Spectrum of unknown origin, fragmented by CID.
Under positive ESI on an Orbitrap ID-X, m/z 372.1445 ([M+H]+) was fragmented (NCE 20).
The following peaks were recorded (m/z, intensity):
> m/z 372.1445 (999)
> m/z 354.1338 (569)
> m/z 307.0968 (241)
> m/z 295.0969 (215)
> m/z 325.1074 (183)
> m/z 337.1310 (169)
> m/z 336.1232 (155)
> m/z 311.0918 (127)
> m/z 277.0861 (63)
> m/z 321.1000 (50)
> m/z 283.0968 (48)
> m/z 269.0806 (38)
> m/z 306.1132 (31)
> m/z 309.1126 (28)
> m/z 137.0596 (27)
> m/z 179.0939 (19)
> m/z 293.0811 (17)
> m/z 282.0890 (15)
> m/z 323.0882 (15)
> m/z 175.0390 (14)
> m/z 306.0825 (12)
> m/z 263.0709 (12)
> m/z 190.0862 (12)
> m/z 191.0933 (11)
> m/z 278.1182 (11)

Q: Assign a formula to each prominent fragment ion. 354.1338 C20H20NO5+; 337.1310 C20H19NO4+; 325.1074 C19H17O5+; 307.0968 C19H15O4+; 295.0969 C18H15O4+. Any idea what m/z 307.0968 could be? C19H15O4+. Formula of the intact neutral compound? C20H21NO6. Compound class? Organoheterocyclic compounds > Tetrahydroisoquinolines. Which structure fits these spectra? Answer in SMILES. COc1cc2c(cc1O)C1(Cc3ccc4c(c3C1O)OCO4)[N+](C)([O-])CC2. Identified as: Fumaritine N-oxide. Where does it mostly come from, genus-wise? Fumaria.
